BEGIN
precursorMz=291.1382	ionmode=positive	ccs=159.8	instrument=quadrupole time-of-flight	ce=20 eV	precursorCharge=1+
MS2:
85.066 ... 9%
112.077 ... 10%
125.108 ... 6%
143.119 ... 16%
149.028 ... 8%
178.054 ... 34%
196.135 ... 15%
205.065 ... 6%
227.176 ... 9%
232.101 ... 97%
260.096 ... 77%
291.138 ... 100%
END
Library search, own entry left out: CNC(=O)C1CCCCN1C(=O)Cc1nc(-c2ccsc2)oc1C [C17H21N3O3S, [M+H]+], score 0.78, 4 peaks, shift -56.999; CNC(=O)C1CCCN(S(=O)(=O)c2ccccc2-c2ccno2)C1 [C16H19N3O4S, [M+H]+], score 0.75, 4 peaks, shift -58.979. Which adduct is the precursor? [M+H]+. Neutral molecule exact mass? 290.1300. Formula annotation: C12H22N2O4S. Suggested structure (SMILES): CNC(=O)C1CCN(S(=O)(=O)CC2CCCO2)CC1.
